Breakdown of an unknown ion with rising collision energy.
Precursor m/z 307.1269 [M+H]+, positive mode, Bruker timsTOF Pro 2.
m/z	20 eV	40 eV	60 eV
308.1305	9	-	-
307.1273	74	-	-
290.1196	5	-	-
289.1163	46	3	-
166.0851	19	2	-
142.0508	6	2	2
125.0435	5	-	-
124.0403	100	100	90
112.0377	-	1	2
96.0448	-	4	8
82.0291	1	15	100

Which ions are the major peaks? 289.1163 C13H16F3N2O2+; 166.0851 C9H12NO2+; 82.0291 C4H4NO+. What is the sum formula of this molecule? C13H17F3N2O3. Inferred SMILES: Cc1nc(C(=O)N2CCCCC2C(O)C(F)(F)F)c(C)o1.
